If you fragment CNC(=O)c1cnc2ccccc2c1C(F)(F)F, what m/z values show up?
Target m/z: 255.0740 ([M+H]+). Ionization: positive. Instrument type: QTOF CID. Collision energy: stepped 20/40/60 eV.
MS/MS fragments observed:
128.0502 / 0.13;
129.0575 / 0.16;
148.0565 / 0.26;
151.0362 / 0.14;
176.0513 / 0.16;
198.0534 / 0.63;
226.0482 / 0.19;
255.0752 / 1.00
